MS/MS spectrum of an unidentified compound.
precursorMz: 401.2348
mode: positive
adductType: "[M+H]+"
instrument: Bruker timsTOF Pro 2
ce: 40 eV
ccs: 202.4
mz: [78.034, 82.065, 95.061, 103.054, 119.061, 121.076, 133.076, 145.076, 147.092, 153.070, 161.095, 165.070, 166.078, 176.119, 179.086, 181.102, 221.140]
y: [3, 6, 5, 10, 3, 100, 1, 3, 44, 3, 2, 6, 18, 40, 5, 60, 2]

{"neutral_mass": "400.2263", "precursor_ion": "C25H29N4O+", "fragments": "181.102 C14H13+, 147.092 C9H11N2+, 121.076 C7H9N2+", "formula": "C25H28N4O", "rdbe": "14", "groups": "amide, tertiary amine, aniline nitrogen, benzene ring, pyridine, piperazine", "smiles": "O=C(CN1CCN(c2ccccn2)CC1)NC(Cc1ccccc1)c1ccccc1"}
